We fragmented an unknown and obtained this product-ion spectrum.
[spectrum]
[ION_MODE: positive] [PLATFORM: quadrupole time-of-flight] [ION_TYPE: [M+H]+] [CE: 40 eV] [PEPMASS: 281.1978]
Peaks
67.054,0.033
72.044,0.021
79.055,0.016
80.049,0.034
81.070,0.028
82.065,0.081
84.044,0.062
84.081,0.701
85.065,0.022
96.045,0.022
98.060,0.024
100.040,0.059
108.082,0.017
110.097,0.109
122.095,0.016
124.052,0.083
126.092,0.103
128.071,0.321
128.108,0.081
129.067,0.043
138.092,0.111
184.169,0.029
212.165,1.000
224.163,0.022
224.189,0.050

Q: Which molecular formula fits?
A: C14H24N4O2
Q: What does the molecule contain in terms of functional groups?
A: amide, piperidine
Q: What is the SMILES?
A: N1(C(=O)CCn2ccnn2)CCC(OCC(C)C)CC1
